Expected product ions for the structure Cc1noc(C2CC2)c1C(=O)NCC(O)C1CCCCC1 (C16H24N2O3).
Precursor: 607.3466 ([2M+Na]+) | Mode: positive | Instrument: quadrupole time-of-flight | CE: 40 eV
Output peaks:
MINOR (below 5%): 121.062 [C6H10NaO+]	186.094. INTERMEDIATE (5-30%): 144.079	144.082	203.118 [C12H15N2O+]. DOMINANT (above 30% of base peak): 315.169 [C16H24N2NaO3+].
CCS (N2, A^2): 249.3
